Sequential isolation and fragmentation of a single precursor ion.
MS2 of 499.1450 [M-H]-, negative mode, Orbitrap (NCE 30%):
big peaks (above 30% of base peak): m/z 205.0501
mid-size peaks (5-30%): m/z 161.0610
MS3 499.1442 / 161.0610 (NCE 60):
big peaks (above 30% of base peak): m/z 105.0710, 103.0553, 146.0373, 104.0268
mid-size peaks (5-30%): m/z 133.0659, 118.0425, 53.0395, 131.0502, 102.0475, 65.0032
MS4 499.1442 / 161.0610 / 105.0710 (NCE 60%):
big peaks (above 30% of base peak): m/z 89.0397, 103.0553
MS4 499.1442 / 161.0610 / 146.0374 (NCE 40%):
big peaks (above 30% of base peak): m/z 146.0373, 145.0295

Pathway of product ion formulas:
C22H27O13-, minus C12H18O11 gives C10H9O2-, minus C2O2 gives C8H9-
C22H27O13-, minus C12H18O11 gives C10H9O2-, minus CH3 gives C9H6O2-
1. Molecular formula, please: C22H28O13
2. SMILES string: O=C(O)CCc1cc2ccoc2cc1OC1OC(COC2OCC(O)(CO)C2O)C(O)C(O)C1O
